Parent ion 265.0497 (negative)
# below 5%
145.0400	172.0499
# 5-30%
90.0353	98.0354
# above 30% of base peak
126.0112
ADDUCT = [M-H]-
CANDIDATE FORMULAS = C11H11ClN4O2 (-0.3 ppm), C11H19ClOS2 (+1.5 ppm), C13H11FO5 (-7.8 ppm); 40 CHNOPSFCl formulas within 10 ppm
FORMULA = C11H11ClN4O2
FRAGMENTS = 126.0112 C6H5ClN-; 98.0354 C3H4N3O-; 90.0353 C6H4N-
SMILES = Cn1ncn(CC(=O)Nc2ccccc2Cl)c1=O
INSTRUMENT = Bruker timsTOF Pro 2
COLLISION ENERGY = 40 eV
CCS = 157.6
